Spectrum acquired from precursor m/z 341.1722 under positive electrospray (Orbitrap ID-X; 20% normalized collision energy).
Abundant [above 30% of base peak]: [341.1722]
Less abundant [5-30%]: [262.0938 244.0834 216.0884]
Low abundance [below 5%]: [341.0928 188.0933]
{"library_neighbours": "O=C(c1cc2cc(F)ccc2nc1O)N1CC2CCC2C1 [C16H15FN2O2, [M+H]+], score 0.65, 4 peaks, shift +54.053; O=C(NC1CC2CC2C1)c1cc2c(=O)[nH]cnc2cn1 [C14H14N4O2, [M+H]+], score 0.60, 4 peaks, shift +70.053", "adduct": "[M+H]+", "candidate_formulas": "C17H20N6O2 (+0.4 ppm), C17H28N2OS2 (+1.8 ppm), C16H24F4O3 (-3.6 ppm); 25 CHNOPSFCl formulas within 5 ppm", "formula": "C17H20N6O2", "precursor_ion": "C17H21N6O2+", "fragments": "244.0834 C11H10N5O2+, 216.0884 C10H10N5O+", "smiles": "Cc1cc(Nc2cc(N)ncn2)c(=O)n2c1C(=O)NC21CCCCC1", "name": "Tomivosertib"}
